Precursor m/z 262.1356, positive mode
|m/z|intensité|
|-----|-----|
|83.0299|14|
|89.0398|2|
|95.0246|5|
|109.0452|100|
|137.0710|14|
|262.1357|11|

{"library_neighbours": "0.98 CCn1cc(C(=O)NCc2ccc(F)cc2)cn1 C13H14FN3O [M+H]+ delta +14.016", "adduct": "[M+H]+", "formula": "C14H16FN3O", "smiles": "CC(C)n1cc(C(=O)NCc2ccc(F)cc2)cn1", "instrument": "Bruker timsTOF Pro 2", "collision_energy": "20/40/60 eV combined", "ccs": "165.3"}
